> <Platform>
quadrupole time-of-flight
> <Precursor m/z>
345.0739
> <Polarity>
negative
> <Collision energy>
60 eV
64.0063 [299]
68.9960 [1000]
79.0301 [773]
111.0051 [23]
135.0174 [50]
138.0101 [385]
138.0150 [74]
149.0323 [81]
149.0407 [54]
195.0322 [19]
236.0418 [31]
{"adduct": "[M-H]-", "formula": "C14H14ClF3N4O", "groups": "amide, aniline nitrogen, benzene ring, pyrazole, trifluoromethyl, aryl chloride", "smiles": "CNC(=O)c1ccc(Cl)c(NCc2cc(C(F)(F)F)nn2C)c1"}
